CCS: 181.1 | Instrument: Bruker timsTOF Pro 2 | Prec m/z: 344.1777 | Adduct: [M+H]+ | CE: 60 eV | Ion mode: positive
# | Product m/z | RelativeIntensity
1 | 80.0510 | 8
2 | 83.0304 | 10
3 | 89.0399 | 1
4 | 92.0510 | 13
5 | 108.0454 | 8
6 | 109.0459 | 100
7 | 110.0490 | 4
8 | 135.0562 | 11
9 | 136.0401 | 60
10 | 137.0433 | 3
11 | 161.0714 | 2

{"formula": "C19H22FN3O2", "smiles": "Cc1cc(=O)c(C(=O)N2CCCN(Cc3ccc(F)cc3)CC2)c[nH]1", "name": "5-{4-[(4-fluorophenyl)methyl]-1,4-diazepane-1-carbonyl}-2-methyl-1,4-dihydropyridin-4-one"}
